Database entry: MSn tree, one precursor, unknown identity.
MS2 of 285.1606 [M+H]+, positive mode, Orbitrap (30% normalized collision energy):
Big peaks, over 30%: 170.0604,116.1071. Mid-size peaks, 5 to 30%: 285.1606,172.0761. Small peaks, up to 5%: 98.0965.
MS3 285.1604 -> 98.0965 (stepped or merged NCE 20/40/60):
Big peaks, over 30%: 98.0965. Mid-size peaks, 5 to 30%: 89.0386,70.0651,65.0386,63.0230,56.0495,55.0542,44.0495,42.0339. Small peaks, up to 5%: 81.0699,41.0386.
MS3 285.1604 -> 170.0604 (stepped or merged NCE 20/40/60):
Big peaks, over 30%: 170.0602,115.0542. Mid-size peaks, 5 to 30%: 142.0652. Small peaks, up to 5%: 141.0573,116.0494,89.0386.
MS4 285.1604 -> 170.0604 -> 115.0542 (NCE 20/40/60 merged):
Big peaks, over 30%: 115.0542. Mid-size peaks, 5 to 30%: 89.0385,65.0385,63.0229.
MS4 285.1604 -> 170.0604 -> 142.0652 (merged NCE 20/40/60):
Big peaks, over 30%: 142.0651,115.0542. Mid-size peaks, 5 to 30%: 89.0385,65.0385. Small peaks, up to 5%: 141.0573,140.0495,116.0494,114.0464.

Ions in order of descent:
C17H21N2O2+ -(C11H9NO2)-> C6H12N+
C17H21N2O2+ -(C6H13NO)-> C11H8NO+ -(C2HNO)-> C9H7+
C17H21N2O2+ -(C6H13NO)-> C11H8NO+ -(CO)-> C10H8N+
formula	C17H20N2O2
smiles	C1CCCC(CO)N1C(=O)c1cnc2ccccc2c1C
